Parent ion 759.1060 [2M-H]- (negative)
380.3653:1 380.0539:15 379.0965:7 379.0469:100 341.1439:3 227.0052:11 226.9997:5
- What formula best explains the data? C16H11F3N4O2S
- Instrument: Bruker timsTOF Pro 2
- Energy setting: 40 eV
- Collision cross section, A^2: 253.4
